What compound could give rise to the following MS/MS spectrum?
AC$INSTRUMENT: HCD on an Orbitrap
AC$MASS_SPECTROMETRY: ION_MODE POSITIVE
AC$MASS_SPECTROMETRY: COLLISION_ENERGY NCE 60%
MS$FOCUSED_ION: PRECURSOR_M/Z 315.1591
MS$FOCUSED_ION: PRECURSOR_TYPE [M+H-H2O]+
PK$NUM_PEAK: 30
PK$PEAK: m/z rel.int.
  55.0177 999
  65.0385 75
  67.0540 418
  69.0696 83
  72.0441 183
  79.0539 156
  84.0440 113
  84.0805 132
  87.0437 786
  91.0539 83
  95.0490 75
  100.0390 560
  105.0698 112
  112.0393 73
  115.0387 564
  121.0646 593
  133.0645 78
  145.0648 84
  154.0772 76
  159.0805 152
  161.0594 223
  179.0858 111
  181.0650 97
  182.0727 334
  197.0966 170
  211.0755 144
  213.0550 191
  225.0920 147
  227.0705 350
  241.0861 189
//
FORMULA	C19H24O5
SMILES	Cc1cc(O)cc(Oc2cc(C)c(CC(O)C(C)(C)O)c(O)c2)c1
